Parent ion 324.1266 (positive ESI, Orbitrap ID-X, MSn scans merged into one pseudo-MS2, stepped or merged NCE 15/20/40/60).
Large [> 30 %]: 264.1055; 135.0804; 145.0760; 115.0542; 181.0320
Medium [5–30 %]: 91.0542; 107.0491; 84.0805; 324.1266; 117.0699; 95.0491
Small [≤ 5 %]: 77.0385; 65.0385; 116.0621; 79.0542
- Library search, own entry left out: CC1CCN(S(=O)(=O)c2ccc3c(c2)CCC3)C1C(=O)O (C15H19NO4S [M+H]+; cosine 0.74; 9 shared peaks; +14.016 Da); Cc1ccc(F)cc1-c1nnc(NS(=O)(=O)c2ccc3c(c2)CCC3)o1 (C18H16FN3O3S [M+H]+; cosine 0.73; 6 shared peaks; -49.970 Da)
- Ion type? [M+H]+
- Which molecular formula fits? C16H21NO4S
- Which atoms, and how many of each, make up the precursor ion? C16H22NO4S+
- Give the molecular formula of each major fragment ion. 264.1055 C14H18NO2S+, 181.0320 C9H9O2S+, 117.0699 C9H9+, 115.0542 C9H7+, 107.0491 C7H7O+, 95.0491 C6H7O+, 91.0542 C7H7+, 84.0805 C5H10N+
- Structure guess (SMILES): O=C(O)CC1CCCCN1S(=O)(=O)c1ccc2c(c1)CCC2
- Compound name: 2-[1-(2,3-dihydro-1H-indene-5-sulfonyl)piperidin-2-yl]acetic acid
